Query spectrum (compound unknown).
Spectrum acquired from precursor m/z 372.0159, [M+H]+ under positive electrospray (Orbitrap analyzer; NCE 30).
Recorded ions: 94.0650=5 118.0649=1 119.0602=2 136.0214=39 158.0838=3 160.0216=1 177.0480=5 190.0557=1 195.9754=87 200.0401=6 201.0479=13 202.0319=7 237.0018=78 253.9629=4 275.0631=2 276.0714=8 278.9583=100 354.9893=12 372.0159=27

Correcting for [M+H]+, the parent compound comes out at 372.0159 - 1.0073 = 371.0086 Da.
Elemental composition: C17H14BrN3S, -1.5 ppm, RDBE 12.
Working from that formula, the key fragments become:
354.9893 C17H12BrN2S+, loss of ammonia (H3N)
278.9583 C11H8BrN2S+, loss of C6H7N
276.0714 C17H12N2S+, loss of BrH3N
237.0018 C10H10BrN2+, loss of C7H5NS
201.0479 C11H9N2S+, loss of C6H6BrN
200.0401 C11H8N2S+, loss of C6H7BrN
158.0838 C10H10N2+, loss of C7H5BrNS
136.0214 C7H6NS+, loss of C10H9BrN2
94.0650 C6H8N+, loss of C11H7BrN2S
Which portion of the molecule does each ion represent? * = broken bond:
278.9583 *C(=S)c1cnn(-c2ccc(Br)cc2)c1C
237.0018 *c1cnn(-c2ccc(Br)cc2)c1C
201.0479 *C(=S)c1cnn(-c2ccc(*)cc2)c1C
200.0401 *C(=S)c1cnn(-c2ccc(*)cc2)c1C
Our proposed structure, Cc1c(C(=S)Nc2ccccc2)cnn1-c1ccc(Br)cc1, matches the formula C17H14BrN3S.
